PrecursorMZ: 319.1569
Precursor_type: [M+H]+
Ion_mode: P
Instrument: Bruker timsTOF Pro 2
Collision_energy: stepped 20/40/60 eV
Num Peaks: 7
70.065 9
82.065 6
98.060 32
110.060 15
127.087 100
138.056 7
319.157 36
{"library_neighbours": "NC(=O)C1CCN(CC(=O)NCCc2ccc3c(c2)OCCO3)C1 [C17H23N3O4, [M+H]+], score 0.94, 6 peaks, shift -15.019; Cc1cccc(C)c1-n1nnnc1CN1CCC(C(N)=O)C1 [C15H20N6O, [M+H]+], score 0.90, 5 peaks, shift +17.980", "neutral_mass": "318.1492", "formula": "C16H19FN4O2", "fragments": "138.056 C7H8NO2+, 127.087 C6H11N2O+, 110.060 C6H8NO+, 98.060 C5H8NO+, 70.065 C4H8N+", "smiles": "CN(Cc1cc(C#N)ccc1F)C(=O)CN1CCC(C(N)=O)C1"}
